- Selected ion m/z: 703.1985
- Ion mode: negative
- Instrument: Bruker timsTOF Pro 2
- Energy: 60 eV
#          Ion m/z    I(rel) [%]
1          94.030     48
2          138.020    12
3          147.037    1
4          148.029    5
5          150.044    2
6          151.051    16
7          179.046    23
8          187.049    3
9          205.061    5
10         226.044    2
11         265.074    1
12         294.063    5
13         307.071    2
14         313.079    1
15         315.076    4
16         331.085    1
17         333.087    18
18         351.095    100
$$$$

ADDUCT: [2M-H]-
FORMULA: C17H15F3N2O3
GROUPS: amide; alcohol; benzene ring; pyridine; pyrrolidine; trifluoromethyl
SMILES: c1cccc(C(F)(F)F)c1C1CC(O)CN1C(=O)c1cccc(=O)[nH]1
